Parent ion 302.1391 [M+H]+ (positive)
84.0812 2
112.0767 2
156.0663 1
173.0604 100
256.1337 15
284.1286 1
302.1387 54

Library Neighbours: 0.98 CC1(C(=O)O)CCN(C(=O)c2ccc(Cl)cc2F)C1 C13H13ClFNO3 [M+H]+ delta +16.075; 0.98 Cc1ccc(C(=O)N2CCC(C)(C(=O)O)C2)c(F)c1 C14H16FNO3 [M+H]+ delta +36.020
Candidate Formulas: C10H25ClN3O3P (-1.3 ppm), C17H19NO4 (+1.4 ppm), C7H21Cl2N9 (+7.1 ppm); 32 CHNOPSFCl formulas within 10 ppm
Formula: C17H19NO4
Fragments: 256.1337 C16H18NO2+; 173.0604 C11H9O2+
Smiles: O=C(O)C1(C)CCN(C(=O)c2oc3c(C)cccc3c2C)C1
Instrument: Bruker timsTOF Pro 2
Collision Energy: 20 eV
Ccs: 170.3
